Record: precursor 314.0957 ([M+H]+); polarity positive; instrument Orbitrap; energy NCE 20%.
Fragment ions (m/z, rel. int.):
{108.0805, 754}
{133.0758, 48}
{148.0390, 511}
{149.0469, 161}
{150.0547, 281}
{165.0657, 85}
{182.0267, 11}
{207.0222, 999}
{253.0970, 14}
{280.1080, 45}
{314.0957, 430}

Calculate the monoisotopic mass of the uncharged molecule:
313.0885
The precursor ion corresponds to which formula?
C16H16N3O2S+
Determine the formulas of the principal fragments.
207.0222 C9H7N2O2S+; 165.0657 C8H9N2O2+; 150.0547 C8H8NO2+; 149.0469 C8H7NO2+; 148.0390 C8H6NO2+; 108.0805 C7H10N+
Calculated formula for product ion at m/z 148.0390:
C8H6NO2+
If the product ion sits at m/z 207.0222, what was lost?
C7H9N
Elemental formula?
C16H15N3O2S
Rings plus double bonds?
11
Groups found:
aniline nitrogen, benzene ring
What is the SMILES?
Cc1cccc(NC(=S)NN=Cc2ccc3c(c2)OCO3)c1
